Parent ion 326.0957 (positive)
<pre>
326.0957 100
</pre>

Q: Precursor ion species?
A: [M+H]+
Q: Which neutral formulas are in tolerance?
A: C17H15N3O2S (-0.2 ppm), C15H17FNO4P (+1.5 ppm), C9H19N5O4S2 (+1.8 ppm), C12H18F3N3S2 (-3.1 ppm), C12H10F3N7O (-4.5 ppm); 31 CHNOPSFCl formulas within 5 ppm
Q: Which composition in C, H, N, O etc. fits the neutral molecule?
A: C17H15N3O2S
Q: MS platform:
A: Orbitrap ID-X
Q: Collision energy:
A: 20% (normalized)
